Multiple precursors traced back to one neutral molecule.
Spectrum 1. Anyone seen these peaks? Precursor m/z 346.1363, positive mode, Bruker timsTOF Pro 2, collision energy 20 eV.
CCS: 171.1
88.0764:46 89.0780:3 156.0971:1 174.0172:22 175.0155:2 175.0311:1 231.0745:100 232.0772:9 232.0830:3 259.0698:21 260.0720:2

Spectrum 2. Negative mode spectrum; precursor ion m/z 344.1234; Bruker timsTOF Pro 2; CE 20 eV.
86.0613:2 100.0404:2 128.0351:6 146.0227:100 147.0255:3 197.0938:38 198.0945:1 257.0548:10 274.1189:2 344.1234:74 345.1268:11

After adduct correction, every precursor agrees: 345.1290 from 346.1363 as [M+H]+, 345.1307 from 344.1234 as [M-H]-.
Which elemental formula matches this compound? C15H18F3N3O3
Assign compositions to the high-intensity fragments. from the [M-H]- precursor, 257.0548 C11H8F3N2O2-, 197.0938 C9H13N2O3-, 146.0227 C6H3F3N-
Structure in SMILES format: CCC(NC(=O)c1cccnc1C(F)(F)F)C(=O)N1CCOCC1
What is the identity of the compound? N-[1-(morpholin-4-yl)-1-oxobutan-2-yl]-2-(trifluoromethyl)pyridine-3-carboxamide
